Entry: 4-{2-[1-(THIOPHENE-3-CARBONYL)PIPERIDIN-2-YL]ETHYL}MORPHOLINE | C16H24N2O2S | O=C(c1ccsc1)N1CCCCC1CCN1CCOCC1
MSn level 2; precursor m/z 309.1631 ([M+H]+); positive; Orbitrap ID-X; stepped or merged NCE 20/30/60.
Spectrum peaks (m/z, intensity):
309.1626 = 53 = C16H25N2O2S+ / 222.0945 = 97 = C12H16NOS+ / 194.0632 = 14 = C10H12NOS+ / 110.9898 = 100 = C5H3OS+
